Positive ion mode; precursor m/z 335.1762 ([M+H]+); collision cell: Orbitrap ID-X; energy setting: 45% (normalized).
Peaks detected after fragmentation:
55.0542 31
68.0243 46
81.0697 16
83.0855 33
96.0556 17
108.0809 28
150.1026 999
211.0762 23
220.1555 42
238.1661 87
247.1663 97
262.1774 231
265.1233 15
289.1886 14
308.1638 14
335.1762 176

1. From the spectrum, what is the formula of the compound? C14H22N8S
2. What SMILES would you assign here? CSc1ncn(-c2nc(N(C)C)nc(N3CCCCCC3)n2)n1
3. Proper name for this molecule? 4-(AZEPAN-1-YL)-N,N-DIMETHYL-6-[3-(METHYLSULFANYL)-1H-1,2,4-TRIAZOL-1-YL]-1,3,5-TRIAZIN-2-AMINE
